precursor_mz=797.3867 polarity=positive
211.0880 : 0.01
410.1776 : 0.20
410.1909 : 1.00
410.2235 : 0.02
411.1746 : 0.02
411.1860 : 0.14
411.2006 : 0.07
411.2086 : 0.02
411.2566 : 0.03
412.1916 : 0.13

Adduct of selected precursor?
[2M+Na]+
Identify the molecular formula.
C21H29N3O2S
Predicted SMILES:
Cc1ccc(C(=O)N2CCN(C3CN(C(=O)C45CCCCC4C5)C3)CC2)s1
MS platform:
Bruker timsTOF Pro 2
Energy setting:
40 eV
Collision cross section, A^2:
277.0
